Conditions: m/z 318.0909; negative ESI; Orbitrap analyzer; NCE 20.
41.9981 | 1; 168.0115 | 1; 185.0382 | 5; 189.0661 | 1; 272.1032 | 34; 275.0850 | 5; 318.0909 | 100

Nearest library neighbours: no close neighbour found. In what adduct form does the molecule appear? [M-H]-. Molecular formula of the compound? C15H17N3O3S. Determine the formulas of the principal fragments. 275.0850 C14H15N2O2S-; 272.1032 C14H14N3O3-; 185.0382 C7H9N2O2S-. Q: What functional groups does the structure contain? amide; imide; urea; thioether; benzene ring. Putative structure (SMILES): O=C(CN1C(=O)NC2(CCSC2)C1=O)NCc1ccccc1.
